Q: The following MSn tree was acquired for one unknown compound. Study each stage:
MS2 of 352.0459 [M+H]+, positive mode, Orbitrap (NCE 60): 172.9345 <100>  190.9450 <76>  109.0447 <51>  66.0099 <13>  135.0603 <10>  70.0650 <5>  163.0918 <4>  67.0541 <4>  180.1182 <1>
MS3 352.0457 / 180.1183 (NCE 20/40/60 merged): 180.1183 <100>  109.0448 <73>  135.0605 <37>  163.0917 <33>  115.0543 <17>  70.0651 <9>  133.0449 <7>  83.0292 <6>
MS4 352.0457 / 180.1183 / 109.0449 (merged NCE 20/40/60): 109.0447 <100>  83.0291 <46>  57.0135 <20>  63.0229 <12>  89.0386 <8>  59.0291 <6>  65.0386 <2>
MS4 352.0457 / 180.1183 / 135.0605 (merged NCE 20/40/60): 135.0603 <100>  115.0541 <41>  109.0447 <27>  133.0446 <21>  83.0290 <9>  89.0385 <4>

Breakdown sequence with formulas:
C15H16BrFN3O+, minus C4HBrN2O gives C11H15FN+, minus C4H9N gives C7H6F+
C15H16BrFN3O+, minus C4HBrN2O gives C11H15FN+, minus C2H7N gives C9H8F+
Q: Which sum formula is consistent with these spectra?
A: C15H15BrFN3O
Q: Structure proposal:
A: O=C(c1[nH]ncc1Br)N1CCCC1Cc1cccc(F)c1
